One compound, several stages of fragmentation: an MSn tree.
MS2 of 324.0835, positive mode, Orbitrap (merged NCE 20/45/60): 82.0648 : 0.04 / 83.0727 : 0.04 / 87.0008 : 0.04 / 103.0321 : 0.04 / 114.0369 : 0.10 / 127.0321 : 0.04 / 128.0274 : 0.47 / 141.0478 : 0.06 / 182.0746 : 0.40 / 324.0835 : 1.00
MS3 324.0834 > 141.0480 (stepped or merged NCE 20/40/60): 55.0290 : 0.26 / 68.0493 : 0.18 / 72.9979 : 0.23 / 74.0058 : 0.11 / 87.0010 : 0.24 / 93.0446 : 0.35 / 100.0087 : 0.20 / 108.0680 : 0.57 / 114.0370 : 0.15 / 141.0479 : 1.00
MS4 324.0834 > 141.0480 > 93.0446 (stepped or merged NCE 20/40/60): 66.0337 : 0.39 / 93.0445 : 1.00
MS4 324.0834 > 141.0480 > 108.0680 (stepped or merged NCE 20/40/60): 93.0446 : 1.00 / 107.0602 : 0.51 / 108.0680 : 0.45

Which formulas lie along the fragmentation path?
C14H18N3O2S2+ -(C8H9NO2S)-> C6H9N2S+ -(CH4S)-> C5H5N2+
C14H18N3O2S2+ -(C8H9NO2S)-> C6H9N2S+ -(HS)-> C6H8N2+
{"adduct": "[M+H]+", "formula": "C14H17N3O2S2", "smiles": "C1CN(c2nc(C)ns2)CCC1S(=O)(=O)c1ccccc1"}
